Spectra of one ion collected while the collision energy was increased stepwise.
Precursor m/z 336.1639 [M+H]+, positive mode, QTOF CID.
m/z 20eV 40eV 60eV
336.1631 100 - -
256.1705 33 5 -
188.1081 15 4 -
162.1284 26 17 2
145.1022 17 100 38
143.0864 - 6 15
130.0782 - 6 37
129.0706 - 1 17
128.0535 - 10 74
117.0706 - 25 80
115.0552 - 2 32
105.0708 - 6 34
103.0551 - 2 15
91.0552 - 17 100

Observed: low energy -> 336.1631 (C18H26NO3S+) base peak; high energy -> 91.0552 (C7H7+) base peak.
{"fragments": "256.1705 C17H22NO+; 188.1081 C12H14NO+; 162.1284 C11H16N+; 145.1022 C11H13+; 143.0864 C11H11+; 130.0782 C10H10+; 129.0706 C10H9+; 117.0706 C9H9+", "formula": "C18H25NO3S", "smiles": "CC1CC(c2ccccc2)CN1C(=O)CC1(CS(C)(=O)=O)CC1", "name": "2-[1-(methanesulfonylmethyl)cyclopropyl]-1-(2-methyl-4-phenylpyrrolidin-1-yl)ethan-1-one"}
